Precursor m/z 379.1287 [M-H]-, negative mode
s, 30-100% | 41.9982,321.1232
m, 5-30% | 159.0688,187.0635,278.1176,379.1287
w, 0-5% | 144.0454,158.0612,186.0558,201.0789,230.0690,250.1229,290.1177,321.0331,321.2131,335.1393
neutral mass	380.1372
candidate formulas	C16H21ClN6O3 (-1.0 ppm), C17H24F3O4P (-1.2 ppm), C14H25FN4O3S2 (+2.0 ppm), C21H20N2O5 (-3.3 ppm), C14H25F4O5P (-4.2 ppm); 66 CHNOPSFCl formulas within 5 ppm
formula	C21H20N2O5
class	Benzene and substituted derivatives / Phenoxyacetic acid derivatives
groups	carboxylic acid, amide, ketone, benzene ring, indole
name	Varespladib
smiles	CCc1c(C(=O)C(N)=O)c2c(OCC(=O)O)cccc2n1Cc1ccccc1
instrument	Orbitrap ID-X
collision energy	NCE 20/30/60 merged
